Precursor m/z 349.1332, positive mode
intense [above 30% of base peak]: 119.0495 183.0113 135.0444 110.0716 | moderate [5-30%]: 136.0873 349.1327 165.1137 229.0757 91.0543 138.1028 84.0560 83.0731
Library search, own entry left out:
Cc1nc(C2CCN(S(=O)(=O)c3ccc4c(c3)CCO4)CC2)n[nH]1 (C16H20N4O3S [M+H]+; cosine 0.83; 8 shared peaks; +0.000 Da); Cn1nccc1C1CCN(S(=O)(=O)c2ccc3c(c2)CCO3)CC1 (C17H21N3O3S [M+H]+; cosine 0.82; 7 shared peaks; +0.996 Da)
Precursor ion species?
[M+H]+
Neutral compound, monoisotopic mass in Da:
348.1256
Formula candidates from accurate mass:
C17H26Cl2O3 (+0.1 ppm), C16H20N4O3S (+0.9 ppm), C14H27Cl2FO4 (-3.2 ppm); 85 CHNOPSFCl formulas within 10 ppm
Deduce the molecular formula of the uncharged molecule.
C16H20N4O3S
Determine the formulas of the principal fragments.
183.0113 C8H7O3S+; 165.1137 C8H13N4+; 136.0873 C7H10N3+; 119.0495 C8H7O+; 110.0716 C5H8N3+
Which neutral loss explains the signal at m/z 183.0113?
C8H14N4
Diagnostic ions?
91.0543 = benzyl/tropylium
Write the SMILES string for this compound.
Cn1cnnc1C1CCCN(S(=O)(=O)c2ccc3c(c2)CCO3)C1
Name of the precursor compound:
1-(2,3-dihydro-1-benzofuran-5-sulfonyl)-3-(4-methyl-4H-1,2,4-triazol-3-yl)piperidine
MS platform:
Bruker timsTOF Pro 2
Collision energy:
40 eV
CCS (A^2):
180.2
